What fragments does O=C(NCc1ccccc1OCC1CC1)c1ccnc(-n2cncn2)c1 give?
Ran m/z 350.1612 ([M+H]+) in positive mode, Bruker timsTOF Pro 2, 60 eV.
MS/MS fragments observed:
mass	rel. int. %	Ion
77.039	8	C6H5+
91.055	8	C7H7+
92.037	10	C5H4N2+
95.050	8	C6H7O+
105.071	7	C8H9+
107.050	13	C7H7O+
118.041	6
119.048	100	C8H7O+
121.040	22	C6H5N2O+
122.061	31	C7H8NO+
146.059	93	C9H8NO+
163.062	26
CCS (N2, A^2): 197.9
